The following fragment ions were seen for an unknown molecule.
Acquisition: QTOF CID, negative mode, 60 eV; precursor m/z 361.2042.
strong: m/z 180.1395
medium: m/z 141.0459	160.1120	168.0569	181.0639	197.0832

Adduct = [M-H]-
Formula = C22H26N4O
Smiles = N#Cc1cccc(-c2c[nH]c(CNC(=O)C3CCC4CCCCC4C3)n2)c1
